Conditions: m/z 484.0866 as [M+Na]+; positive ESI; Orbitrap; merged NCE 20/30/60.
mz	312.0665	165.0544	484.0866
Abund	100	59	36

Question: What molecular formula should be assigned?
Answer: C22H23NO6S2
Question: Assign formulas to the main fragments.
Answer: 312.0665 C15H15NNaO3S+; 165.0544 C9H9O3+
Question: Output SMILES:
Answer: COc1ccc(S(=O)(=O)C(CNC(=O)c2cccc(OC)c2OC)c2cccs2)cc1
